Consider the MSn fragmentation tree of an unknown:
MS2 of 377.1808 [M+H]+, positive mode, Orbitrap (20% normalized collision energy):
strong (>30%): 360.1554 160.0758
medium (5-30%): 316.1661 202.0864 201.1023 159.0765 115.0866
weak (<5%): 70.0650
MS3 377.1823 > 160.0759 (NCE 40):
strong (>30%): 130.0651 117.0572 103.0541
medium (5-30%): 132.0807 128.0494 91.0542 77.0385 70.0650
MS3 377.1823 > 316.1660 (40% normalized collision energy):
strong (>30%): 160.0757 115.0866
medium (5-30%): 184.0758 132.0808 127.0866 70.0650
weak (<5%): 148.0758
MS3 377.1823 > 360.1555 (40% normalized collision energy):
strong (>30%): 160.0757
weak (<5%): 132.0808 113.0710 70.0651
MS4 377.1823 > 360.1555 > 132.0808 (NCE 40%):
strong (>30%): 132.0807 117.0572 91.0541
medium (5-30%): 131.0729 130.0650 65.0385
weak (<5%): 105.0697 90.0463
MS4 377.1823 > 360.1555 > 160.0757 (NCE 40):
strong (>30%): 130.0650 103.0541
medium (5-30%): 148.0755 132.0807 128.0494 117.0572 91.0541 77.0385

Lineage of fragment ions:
C18H25N4O5+ -(C8H15N3O4)-> C10H10NO+
C18H25N4O5+ -(CH3NO2)-> C17H22N3O3+
C18H25N4O5+ -(H3N)-> C18H22N3O5+ -(C9H12N2O5)-> C9H10N+
C18H25N4O5+ -(H3N)-> C18H22N3O5+ -(C8H12N2O4)-> C10H10NO+
formula: C18H24N4O5
class: Organic acids and derivatives > Carboxylic acids and derivatives > Amino acids, peptides, and analogues
smiles: COc1cccc2ccn(CCC(=O)NC(CCCNC(N)=O)C(=O)O)c12
